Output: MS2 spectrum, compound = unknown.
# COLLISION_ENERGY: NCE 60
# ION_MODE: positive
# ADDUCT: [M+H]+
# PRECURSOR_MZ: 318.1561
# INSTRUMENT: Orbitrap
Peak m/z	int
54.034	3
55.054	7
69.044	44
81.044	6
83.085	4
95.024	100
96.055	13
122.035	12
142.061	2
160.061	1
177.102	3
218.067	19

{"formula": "C15H19N5O3", "smiles": "C1CCCCC1n1cc(C(=O)Nc2ccn(CC(=O)O)n2)cn1"}
